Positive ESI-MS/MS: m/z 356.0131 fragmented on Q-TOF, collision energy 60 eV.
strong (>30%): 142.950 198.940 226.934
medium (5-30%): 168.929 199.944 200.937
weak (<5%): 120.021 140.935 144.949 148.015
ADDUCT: [M+H]+
FORMULA: C14H14BrNO5
SMILES: O=C(O)C1CCCN(C(=O)c2cc3c(cc2Br)OCO3)C1
